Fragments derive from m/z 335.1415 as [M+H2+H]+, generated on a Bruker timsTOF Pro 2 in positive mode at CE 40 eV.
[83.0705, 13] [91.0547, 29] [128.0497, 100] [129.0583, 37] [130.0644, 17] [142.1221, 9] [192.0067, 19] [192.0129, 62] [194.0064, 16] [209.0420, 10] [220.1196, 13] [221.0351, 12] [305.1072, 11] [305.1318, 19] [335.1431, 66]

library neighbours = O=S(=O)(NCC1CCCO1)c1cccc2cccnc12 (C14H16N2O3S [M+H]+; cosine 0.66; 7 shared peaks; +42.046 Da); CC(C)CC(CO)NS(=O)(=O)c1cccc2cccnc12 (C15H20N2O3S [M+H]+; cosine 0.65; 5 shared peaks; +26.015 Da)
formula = C17H20N2O3S
precursor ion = C17H23N2O3S+
smiles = O=S(=O)(c1cccc2ccncc12)N1CCCC1C1CCCO1
